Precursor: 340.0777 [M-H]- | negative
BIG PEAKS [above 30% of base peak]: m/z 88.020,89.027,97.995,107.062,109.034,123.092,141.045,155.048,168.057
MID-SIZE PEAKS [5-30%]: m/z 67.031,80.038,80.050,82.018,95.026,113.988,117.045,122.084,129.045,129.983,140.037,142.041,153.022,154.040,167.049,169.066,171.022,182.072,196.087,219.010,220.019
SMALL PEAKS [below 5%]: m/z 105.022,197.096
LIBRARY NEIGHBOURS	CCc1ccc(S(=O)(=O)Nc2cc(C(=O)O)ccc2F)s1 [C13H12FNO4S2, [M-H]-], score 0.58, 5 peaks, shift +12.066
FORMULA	C14H16FN3O4S
FRAGMENTS	123.092 C7H11N2-, 97.995 C3H2N2S-, 89.027 C6H3N-
SMILES	CC(C)Cn1cnc(S(=O)(=O)Nc2ccc(C(=O)O)cc2F)c1
INSTRUMENT	Bruker timsTOF Pro 2
COLLISION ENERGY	60 eV
CCS	169.2
